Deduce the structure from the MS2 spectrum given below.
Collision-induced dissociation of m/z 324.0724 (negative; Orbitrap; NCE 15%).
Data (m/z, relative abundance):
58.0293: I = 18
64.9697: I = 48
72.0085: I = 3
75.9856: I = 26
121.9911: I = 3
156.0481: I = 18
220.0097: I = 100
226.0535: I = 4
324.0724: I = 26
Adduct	[M-H]-
Formula	C15H19NO3S2
Smiles	Cc1ccsc1C(O)CNS(=O)(=O)CCc1ccccc1
